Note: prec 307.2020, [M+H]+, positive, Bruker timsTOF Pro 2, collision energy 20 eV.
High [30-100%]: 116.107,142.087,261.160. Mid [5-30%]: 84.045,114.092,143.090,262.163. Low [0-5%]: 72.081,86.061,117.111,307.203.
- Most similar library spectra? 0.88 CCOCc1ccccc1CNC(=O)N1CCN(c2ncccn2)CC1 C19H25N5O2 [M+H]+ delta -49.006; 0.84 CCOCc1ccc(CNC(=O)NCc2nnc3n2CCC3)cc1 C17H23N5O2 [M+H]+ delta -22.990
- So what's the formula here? C17H26N2O3
- Key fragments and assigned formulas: 261.160 C15H21N2O2+, 142.087 C7H12NO2+, 116.107 C6H14NO+, 114.092 C6H12NO+, 84.045 C4H6NO+
- Substructure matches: urea; benzene ring
- Propose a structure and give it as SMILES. CCOC(CNC(=O)N1CCCOC(C)C1)c1ccccc1
- Any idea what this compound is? N-(2-ethoxy-2-phenylethyl)-2-methyl-1,4-oxazepane-4-carboxamide
